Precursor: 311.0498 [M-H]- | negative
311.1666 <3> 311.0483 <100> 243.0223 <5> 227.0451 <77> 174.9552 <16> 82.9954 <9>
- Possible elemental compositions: C8H14ClFN6O2S (-0.2 ppm), C16H12N2O3S (+0.7 ppm), C24H8O (-1.4 ppm), C13H16ClF3OS (+2.7 ppm), C17H5FN6 (+3.5 ppm); 40 CHNOPSFCl formulas within 5 ppm
- So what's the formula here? C16H12N2O3S
- Can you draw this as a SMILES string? c1ccc(C(=O)Nc2ccc(NC(=O)c3cccs3)cc2)o1
- What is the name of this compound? N-{4-[(2-thienylcarbonyl)amino]phenyl}-2-furamide
- MS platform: Orbitrap ID-X
- CE: NCE 20%
